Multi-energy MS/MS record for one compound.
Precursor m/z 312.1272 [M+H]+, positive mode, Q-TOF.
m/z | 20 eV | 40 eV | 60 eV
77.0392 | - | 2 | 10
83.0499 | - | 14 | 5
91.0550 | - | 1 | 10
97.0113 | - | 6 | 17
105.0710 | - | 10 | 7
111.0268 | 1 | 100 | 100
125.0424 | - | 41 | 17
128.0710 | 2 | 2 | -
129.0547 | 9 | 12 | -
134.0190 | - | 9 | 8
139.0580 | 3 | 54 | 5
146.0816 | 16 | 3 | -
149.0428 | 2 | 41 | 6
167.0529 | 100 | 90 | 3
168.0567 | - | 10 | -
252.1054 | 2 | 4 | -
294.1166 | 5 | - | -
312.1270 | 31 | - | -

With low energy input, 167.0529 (C9H11OS+) is the prominent product ion; with high energy input, 111.0268 (C6H7S+) is.
{"fragments": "167.0529 C9H11OS+; 149.0428 C9H9S+; 146.0816 C6H12NO3+; 139.0580 C8H11S+; 129.0547 C6H9O3+; 125.0424 C7H9S+; 111.0268 C6H7S+; 97.0113 C5H5S+", "formula": "C15H21NO4S", "smiles": "Cc1ccc(CCCC(=O)NC2(CC(=O)O)CCOC2)s1"}
